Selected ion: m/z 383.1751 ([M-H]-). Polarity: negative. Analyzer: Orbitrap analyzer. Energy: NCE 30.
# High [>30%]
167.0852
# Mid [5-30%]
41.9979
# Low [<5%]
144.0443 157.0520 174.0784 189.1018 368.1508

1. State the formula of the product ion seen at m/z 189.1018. C11H13N2O-
2. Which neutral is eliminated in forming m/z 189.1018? C14H10O
3. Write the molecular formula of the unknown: C25H24N2O2
4. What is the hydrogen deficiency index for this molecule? 15
5. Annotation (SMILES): c1(CCNC(=O)C(c2ccccc2)c2ccccc2)c[nH]c2ccc(OC)cc12
